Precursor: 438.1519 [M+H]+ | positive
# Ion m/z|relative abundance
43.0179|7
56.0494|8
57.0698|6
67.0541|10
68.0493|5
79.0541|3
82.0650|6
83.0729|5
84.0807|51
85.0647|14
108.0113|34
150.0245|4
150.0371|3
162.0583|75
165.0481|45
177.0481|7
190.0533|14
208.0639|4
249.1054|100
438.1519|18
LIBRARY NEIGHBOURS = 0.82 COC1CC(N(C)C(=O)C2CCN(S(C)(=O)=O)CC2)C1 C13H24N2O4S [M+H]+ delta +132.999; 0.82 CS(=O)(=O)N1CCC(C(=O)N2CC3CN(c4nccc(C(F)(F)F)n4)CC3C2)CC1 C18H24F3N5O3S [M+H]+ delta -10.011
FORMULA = C20H27N3O4S2
RDBE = 9
SMILES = Cc1cccc2sc(N(CC3CCCO3)C(=O)C3CCN(S(C)(=O)=O)CC3)nc12
INSTRUMENT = Orbitrap ID-X, MSn scans merged into one pseudo-MS2
COLLISION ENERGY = stepped or merged NCE 20/30/40/60
